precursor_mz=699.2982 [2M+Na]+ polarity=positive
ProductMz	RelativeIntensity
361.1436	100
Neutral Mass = 338.1543
Formula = C19H19FN4O
Fragments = 361.1436 C19H19FN4NaO+
Instrument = Bruker timsTOF Pro 2
Collision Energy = 60 eV
Ccs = 251.4
